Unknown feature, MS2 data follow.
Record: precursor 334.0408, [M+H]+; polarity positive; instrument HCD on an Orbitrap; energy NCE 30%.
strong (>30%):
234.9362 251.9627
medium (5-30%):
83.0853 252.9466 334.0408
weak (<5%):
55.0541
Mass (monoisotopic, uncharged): 333.0338. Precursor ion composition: C11H17IN3O+. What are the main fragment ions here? 251.9627 C5H7IN3O+; 234.9362 C5H4IN2O+; 83.0853 C6H11+; 55.0541 C4H7+. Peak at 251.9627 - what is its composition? C5H7IN3O+. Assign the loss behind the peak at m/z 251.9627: C6H10. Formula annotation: C11H16IN3O. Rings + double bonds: 5. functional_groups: amide; pyrazole. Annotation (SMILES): C1CCCCC1NC(=O)c1nn(C)cc1I. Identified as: N-cyclohexyl-4-iodo-1-methyl-1H-pyrazole-3-carboxamide.
